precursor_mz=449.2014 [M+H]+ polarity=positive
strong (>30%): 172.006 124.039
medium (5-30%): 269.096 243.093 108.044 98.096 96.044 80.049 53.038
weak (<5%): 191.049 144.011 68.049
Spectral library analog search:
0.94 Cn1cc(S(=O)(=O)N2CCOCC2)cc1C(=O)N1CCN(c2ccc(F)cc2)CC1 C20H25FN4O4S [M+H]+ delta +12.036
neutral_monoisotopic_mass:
448.1944
Formulas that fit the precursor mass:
C14H25FN10O6 (-0.3 ppm), C20H31F2N2O5P (+0.6 ppm), C22H29FN4O3S (-0.7 ppm), C14H33FN6O5S2 (+0.7 ppm), C24H32O6S (+4.8 ppm); 92 CHNOPSFCl formulas within 5 ppm
MolecularFormula:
C22H29FN4O3S
Best-matching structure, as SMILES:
CC1CCN(S(=O)(=O)c2cc(C(=O)N3CCN(c4ccccc4F)CC3)n(C)c2)CC1
What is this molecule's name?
1-(2-FLUOROPHENYL)-4-{1-METHYL-4-[(4-METHYLPIPERIDIN-1-YL)SULFONYL]-1H-PYRROLE-2-CARBONYL}PIPERAZINE
Which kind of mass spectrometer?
Orbitrap ID-X
Energy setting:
NCE 60%
